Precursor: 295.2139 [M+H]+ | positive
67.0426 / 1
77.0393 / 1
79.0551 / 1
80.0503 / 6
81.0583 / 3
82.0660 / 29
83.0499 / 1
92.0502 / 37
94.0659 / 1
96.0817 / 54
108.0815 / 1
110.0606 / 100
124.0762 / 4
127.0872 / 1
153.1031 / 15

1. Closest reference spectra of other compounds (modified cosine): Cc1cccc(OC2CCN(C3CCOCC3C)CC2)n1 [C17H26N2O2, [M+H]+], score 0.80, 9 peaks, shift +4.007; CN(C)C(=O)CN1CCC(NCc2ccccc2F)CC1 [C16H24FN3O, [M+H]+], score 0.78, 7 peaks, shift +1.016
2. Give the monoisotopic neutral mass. 294.2056
3. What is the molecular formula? C15H26N4O2
4. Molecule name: 7-[3-(4-methylpiperazin-1-yl)-3-oxopropyl]-2,7-diazaspiro[4.4]nonan-3-one
5. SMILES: CN1CCN(C(=O)CCN2CCC3(CNC(=O)C3)C2)CC1
6. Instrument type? Bruker timsTOF Pro 2
7. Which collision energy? 60 eV
8. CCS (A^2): 177.0
